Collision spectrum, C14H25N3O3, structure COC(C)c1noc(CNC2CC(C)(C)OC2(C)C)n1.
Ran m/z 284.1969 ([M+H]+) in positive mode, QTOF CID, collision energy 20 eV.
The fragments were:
large (> 30 %): m/z 109.104 138.126 156.141 228.132 229.140
medium (5–30 %): m/z 82.066 100.075 127.114
CCS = 170.4
